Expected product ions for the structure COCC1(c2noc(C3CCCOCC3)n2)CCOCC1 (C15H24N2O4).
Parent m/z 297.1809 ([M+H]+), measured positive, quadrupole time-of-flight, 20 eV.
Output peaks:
81.070;85 = C6H9+
99.081;26 = C6H11O+
109.065;20 = C7H9O+
121.076;44 = C7H9N2+
122.060;23 = C7H8NO+
127.076;72 = C7H11O2+
139.087;33 = C7H11N2O+
154.086;41
171.113;999 = C8H15N2O2+
235.145;21 = C13H19N2O2+
265.155;32 = C14H21N2O3+
297.181;155 = C15H25N2O4+
